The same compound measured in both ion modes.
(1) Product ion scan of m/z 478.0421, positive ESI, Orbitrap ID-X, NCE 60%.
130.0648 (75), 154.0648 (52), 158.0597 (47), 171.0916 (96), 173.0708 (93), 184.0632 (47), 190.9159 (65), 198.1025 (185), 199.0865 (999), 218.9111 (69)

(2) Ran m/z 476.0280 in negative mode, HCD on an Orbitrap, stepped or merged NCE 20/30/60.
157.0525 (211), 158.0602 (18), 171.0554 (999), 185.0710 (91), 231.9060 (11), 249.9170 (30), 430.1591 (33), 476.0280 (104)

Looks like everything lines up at 477.0348 from 478.0421 as [M+H]+; 477.0353 from 476.0280 as [M-H]- neutral.
FORMULA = C20H20BrN3O4S
FRAGMENTS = from the [M+H]+ precursor, 218.9111 C6H4BrO2S+; 199.0865 C12H11N2O+; 198.1025 C12H12N3+; 173.0708 C10H9N2O+; 171.0916 C11H11N2+
SMILES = c1ccccc1-c1ccc(=O)n(CCNS(=O)(=O)c2cc(Br)ccc2OCC)n1
